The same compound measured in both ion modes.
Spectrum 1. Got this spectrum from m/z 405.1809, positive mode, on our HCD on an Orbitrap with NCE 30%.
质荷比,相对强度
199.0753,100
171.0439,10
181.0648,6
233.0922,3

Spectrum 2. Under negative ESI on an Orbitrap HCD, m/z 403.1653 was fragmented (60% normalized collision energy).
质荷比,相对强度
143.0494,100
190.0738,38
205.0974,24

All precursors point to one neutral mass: 404.1736 from 405.1809 as [M+H]+, 404.1726 from 403.1653 as [M-H]-.
{"formula": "C24H24N2O4", "fragments": "from the [M+H]+ precursor, 199.0753 C13H11O2+, 181.0648 C13H9O+, 171.0439 C11H7O2+", "smiles": "CCOc1ccc2ccccc2c1C(=O)Nc1ccc(N2CCCC2=O)c(OC)c1"}
